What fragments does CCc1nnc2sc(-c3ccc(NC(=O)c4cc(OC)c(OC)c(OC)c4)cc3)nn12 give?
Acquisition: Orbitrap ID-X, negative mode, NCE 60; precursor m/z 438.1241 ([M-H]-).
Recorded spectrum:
281.0566 100
127.0204 69
137.0238 37
408.0783 19 C19H14N5O4S-
135.0320 18
81.0340 16
295.0719 13
120.0086 11
109.0290 11
296.0801 11
364.0518 8 C17H10N5O3S-
267.0769 8
57.9751 7
266.0326 7
263.0460 6
320.0614 5
